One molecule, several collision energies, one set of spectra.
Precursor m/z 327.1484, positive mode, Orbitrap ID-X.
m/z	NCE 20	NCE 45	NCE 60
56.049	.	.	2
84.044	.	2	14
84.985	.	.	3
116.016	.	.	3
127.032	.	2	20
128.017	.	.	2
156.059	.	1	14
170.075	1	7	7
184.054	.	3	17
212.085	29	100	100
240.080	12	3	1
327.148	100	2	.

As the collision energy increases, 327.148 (C14H23N4O3S+) gives way to 212.085 (C9H14N3OS+) as the dominant ion.
{"adduct": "[M+H]+", "fragments": "240.080 C10H14N3O2S+; 212.085 C9H14N3OS+; 184.054 C7H10N3OS+; 156.059 C6H10N3S+; 127.032 C5H7N2S+; 84.044 C4H6NO+", "formula": "C14H22N4O3S", "name": "2-(morpholine-4-carbonyl)-4-[5-(propan-2-yl)-1,3,4-thiadiazol-2-yl]morpholine", "smiles": "CC(C)c1nnc(N2CCOC(C(=O)N3CCOCC3)C2)s1"}
